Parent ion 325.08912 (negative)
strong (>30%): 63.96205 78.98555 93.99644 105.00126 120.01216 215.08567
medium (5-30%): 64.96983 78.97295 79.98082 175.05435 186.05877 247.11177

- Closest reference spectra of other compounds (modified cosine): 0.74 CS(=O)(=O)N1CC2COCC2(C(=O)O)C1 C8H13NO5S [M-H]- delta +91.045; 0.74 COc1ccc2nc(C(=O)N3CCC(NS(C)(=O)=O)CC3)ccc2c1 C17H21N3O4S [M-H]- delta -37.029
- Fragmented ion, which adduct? [M-H]-
- Formulas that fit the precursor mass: C14H19ClN4OS (-1.3 ppm), C11H22N2O5S2 (-1.9 ppm), C11H14N6O6 (-3.3 ppm); 40 CHNOPSFCl formulas within 5 ppm
- Assigned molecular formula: C11H22N2O5S2
- Which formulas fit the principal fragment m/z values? 120.01216 C3H6NO2S-, 105.00126 C3H5O2S-, 93.99644 CH4NO2S-
- What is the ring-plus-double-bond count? 2
- Tentative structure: COC1(CNS(=O)(=O)C2CC2)CCN(S(C)(=O)=O)CC1
- Which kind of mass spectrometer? Orbitrap ID-X
- Energy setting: 60% (normalized)
